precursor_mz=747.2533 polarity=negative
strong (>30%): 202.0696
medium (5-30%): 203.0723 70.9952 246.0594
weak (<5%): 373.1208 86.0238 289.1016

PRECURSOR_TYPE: [2M-H]-. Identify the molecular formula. C19H22N2O4S. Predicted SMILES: CCc1ccc(-c2nc(C)c(C(=O)N3CCOC(CC(=O)O)C3)s2)cc1. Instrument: Bruker timsTOF Pro 2. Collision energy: 60 eV. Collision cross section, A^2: 260.0.
